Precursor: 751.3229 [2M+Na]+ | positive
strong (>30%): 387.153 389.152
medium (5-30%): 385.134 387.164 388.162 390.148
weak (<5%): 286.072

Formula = C18H25ClN4O2
Instrument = Bruker timsTOF Pro 2
Collision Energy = 60 eV
Ccs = 279.6
